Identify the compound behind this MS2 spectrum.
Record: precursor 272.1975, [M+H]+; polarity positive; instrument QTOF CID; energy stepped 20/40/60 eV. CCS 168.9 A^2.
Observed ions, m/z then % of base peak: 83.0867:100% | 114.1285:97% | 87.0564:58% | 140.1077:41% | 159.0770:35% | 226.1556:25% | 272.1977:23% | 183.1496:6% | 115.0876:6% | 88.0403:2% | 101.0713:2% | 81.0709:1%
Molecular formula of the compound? C13H25N3O3. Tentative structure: CCOC(=O)NCCNC(=O)N(C)CC1CCCC1.
